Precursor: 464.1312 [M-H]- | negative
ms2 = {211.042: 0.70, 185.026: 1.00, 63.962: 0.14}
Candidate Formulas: C14H21F6N7O2S (+0.7 ppm), C21H27N3O5S2 (-1.6 ppm), C15H24ClF4N5O5 (-3.7 ppm); 137 CHNOPSFCl formulas within 5 ppm
Formula: C21H27N3O5S2
Precursor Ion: C21H26N3O5S2-
Smiles: CCOc1ccc(S(=O)(=O)C2CS(=O)(=O)CC2N2CCN(c3ccccn3)CC2)cc1
Instrument: Orbitrap ID-X
Collision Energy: NCE 30
